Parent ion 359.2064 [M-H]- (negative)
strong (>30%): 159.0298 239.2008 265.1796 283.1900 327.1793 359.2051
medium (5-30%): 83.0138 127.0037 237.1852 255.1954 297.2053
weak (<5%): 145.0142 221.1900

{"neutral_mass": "360.2148", "candidate_formulas": "C19H31ClF2N2 (-2.0 ppm), C18H32O7 (-3.1 ppm), C14H28N6O5 (+4.3 ppm), C15H32F3N2O2P (-4.6 ppm); 18 CHNOPSFCl formulas within 5 ppm", "formula": "C18H32O7", "class": "Tricarboxylic acids and derivatives", "name": "(2S,3S)-3-decyl-2-hydroxy-2-(3-methoxy-3-oxopropyl)butanedioic acid", "smiles": "CCCCCCCCCCC(C(=O)O)C(O)(CCC(=O)OC)C(=O)O", "instrument": "Orbitrap ID-X", "collision_energy": "NCE 20"}
